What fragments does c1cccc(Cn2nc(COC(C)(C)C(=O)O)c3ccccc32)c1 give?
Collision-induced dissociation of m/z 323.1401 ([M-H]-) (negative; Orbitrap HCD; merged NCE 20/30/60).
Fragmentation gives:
BEGIN PEAKS
peak(85.0290, 15)
peak(87.0446, 25)
peak(130.0531, 9)
peak(323.1386, 100)
END PEAKS
